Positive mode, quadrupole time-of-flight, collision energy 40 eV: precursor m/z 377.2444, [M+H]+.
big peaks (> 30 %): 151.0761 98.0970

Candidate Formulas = C21H38ClFS (+1.2 ppm), C21H32N2O4 (+2.4 ppm), C17H28N8O2 (+9.6 ppm); 32 CHNOPSFCl formulas within 10 ppm
Formula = C21H32N2O4
Precursor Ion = C21H33N2O4+
Smiles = COc1ccc(CCC(=O)N2CCC(CN3CCOCC3)CC2)cc1OC
